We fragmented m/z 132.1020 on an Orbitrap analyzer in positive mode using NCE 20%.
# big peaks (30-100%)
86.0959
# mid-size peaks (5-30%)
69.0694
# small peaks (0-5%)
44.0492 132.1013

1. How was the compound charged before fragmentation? [M+H]+
2. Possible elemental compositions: C6H13NO2 (+0.7 ppm)
3. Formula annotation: C6H13NO2
4. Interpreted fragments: 86.0959 C5H12N+, 69.0694 C5H9+, 44.0492 C2H6N+
5. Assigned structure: CCC(C)C(N)C(=O)O
6. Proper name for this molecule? D-Isoleucine
7. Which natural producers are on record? Caenorhabditis elegans, Homo sapiens, Escherichia coli, Vicia faba and 15 more
